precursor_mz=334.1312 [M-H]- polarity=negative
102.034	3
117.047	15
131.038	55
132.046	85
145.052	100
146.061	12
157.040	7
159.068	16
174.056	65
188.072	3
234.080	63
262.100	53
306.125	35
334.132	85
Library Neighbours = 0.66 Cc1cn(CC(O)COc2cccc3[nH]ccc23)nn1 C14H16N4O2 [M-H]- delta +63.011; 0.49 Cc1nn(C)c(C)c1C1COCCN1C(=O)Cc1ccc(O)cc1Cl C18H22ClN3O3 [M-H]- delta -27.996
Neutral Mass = 335.1382
Formula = C18H17N5O2
Groups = alcohol; benzene ring; indole
Smiles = OC(COc1cccc2[nH]ccc12)Cn1nnc(-c2ccccc2)n1
Instrument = Bruker timsTOF Pro 2
Collision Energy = 20 eV
Ccs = 183.3
